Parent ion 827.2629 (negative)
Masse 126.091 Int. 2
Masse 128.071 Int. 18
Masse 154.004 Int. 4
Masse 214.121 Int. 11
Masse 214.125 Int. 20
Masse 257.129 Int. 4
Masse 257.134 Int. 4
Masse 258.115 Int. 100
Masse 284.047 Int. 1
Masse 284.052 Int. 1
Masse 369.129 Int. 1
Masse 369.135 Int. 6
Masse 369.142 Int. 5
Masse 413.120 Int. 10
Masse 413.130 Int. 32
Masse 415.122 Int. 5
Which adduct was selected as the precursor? [2M-H]-. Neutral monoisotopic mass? 414.1346. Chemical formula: C22H23ClN2O4. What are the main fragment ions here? 257.129 C15H17N2O2-, 214.125 C14H16NO-, 128.071 C6H10NO2-. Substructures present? carboxylic acid; amide; benzene ring; piperidine; aryl chloride. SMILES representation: O=C(NC(CC(=O)N1CCCC(C(=O)O)C1)c1ccccc1)c1ccccc1Cl. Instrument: Bruker timsTOF Pro 2. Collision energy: 60 eV. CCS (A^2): 269.5.
